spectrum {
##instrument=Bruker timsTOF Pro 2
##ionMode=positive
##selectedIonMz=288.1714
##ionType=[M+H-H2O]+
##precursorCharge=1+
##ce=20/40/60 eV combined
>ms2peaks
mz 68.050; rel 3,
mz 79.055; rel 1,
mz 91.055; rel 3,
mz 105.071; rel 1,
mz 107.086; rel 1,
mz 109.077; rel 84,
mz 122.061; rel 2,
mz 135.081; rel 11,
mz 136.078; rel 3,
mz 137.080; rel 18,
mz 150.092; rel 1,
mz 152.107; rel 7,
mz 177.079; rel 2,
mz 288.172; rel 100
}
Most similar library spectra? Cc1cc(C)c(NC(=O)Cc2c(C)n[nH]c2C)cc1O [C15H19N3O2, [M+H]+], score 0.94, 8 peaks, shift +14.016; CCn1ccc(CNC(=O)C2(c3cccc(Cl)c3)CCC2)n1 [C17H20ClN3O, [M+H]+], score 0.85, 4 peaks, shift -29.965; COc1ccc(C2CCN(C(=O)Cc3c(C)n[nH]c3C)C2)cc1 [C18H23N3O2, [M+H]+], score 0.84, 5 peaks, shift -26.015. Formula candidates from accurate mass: C13H24FN3O4 (-1.3 ppm), C16H23N3O3 (+2.4 ppm), C11H24ClN7O (+5.2 ppm), C14H20FN7 (-5.7 ppm), C10H24N7O2P (+5.8 ppm); 15 CHNOPSFCl formulas within 10 ppm. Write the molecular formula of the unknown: C16H23N3O3. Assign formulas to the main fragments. 109.077 C6H9N2+, 91.055 C7H7+, 68.050 C4H6N+. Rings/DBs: 7. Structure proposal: CCOc1nc(C)ccc1C(=O)N1CC2OCCN(C)C2C1.
